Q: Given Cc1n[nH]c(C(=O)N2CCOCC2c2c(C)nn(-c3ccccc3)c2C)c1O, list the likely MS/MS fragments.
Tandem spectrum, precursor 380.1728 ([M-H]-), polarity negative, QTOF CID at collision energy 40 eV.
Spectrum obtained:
data <- data.frame(mz = c(96.0325, 97.0409, 123.0205, 141.0309, 142.0651, 166.0626, 213.1034),
  h = c(33, 642, 999, 354, 66, 144, 32),
  ann = c(NA, "C4H5N2O-", "C5H3N2O2-", NA, "C10H8N-", "C7H8N3O2-", "C13H13N2O-"))
CCS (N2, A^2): 196.7
